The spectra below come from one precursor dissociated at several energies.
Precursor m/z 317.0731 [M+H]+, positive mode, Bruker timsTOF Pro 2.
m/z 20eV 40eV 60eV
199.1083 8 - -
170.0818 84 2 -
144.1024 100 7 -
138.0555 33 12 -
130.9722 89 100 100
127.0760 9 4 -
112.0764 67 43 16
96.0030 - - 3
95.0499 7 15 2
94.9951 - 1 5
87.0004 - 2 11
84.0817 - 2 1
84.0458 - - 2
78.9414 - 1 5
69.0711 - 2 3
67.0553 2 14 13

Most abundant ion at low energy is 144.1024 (C7H14NO2+); at high energy it is 130.9722 (C5H4ClS+).
Question: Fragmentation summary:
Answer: 170.0818 C8H12NO3+, 144.1024 C7H14NO2+, 138.0555 C7H8NO2+, 130.9722 C5H4ClS+, 112.0764 C6H10NO+, 95.0499 C6H7O+, 67.0553 C5H7+
Question: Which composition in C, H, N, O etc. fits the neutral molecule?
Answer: C13H17ClN2O3S
Question: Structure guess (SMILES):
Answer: COC(=O)C1CCC(NC(=O)NCc2ccc(Cl)s2)C1
